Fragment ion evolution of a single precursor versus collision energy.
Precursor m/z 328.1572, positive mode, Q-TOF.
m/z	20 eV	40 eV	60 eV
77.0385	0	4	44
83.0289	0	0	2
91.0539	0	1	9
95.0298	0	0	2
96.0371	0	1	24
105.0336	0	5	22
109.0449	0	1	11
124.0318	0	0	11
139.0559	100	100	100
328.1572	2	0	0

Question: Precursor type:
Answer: [M+H]+
Question: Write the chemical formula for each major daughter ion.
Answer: 139.0559 C8H8FO+, 109.0449 C7H6F+, 105.0336 C7H5O+, 96.0371 C6H5F+, 77.0385 C6H5+
Question: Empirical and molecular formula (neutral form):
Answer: C17H18FN5O
Question: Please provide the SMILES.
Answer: COc1ccc(CN2CCN(c3nccnc3C#N)CC2)cc1F
